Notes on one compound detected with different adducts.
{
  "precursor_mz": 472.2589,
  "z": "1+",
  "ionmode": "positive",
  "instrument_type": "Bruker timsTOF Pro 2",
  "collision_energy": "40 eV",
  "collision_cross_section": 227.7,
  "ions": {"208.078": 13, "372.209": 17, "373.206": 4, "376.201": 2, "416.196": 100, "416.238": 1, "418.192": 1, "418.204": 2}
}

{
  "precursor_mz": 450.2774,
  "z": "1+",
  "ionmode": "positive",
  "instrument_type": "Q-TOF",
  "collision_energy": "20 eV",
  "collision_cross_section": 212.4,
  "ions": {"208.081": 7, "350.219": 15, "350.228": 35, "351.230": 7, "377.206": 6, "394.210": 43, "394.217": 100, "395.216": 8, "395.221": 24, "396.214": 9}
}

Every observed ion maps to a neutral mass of 449.2697 from 472.2589 as [M+Na]+, 449.2701 from 450.2774 as [M+H]+.
- Best-fit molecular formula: C24H36FN3O4
- Which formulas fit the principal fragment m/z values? from the [M+H]+ precursor, 394.217 C20H29FN3O4+
- SMILES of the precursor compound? CC(C)(C)OC(=O)NCC1CCC(CNC(=O)c2ccc(N3CCOCC3)c(F)c2)CC1
